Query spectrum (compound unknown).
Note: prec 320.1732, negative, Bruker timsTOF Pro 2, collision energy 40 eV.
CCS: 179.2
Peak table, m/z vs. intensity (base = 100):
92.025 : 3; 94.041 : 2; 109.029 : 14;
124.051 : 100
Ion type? [M-H]-
Neutral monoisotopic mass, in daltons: 321.1801
Loss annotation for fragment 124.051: C10H16N2O2
Determine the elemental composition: C15H23N5O3
Common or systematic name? 1-({[(2-methoxypyrimidin-4-yl)carbamoyl]amino}methyl)-N,N-dimethylcyclopentane-1-carboxamide
Report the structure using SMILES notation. COc1nccc(NC(=O)NCC2(C(=O)N(C)C)CCCC2)n1
